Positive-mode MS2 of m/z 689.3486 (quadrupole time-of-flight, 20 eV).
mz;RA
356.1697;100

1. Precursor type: [2M+Na]+
2. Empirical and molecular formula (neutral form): C16H23N5O3
